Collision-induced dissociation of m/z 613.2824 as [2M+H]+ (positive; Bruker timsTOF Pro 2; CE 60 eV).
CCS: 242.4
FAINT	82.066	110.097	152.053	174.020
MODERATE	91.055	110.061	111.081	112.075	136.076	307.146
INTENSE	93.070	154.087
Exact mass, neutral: 306.1380. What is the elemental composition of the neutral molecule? C16H19FN2O3. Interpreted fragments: 307.146 C16H20FN2O3+; 154.087 C8H12NO2+; 136.076 C8H10NO+; 112.075 C6H10NO+; 111.081 C7H11O+; 110.061 C6H8NO+; 93.070 C7H9+; 82.066 C5H8N+. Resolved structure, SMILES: Cc1cccc(NC(=O)C(=O)N2C3CCC2CC(O)C3)c1F.
